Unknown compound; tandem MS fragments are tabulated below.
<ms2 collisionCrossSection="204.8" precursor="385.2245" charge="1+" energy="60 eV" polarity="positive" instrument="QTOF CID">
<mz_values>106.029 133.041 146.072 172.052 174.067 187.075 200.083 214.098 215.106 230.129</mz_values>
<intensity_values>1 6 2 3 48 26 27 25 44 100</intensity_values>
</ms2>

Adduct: [M+H]+
Formula: C21H28N4O3
Smiles: Cn1c(C(C)(C)C)nc2cc(NC(=O)C(=O)N3CCOC4(CCC4)C3)ccc21
Name: N-(2-tert-butyl-1-methyl-1H-1,3-benzodiazol-5-yl)-2-{5-oxa-8-azaspiro[3.5]nonan-8-yl}-2-oxoacetamide
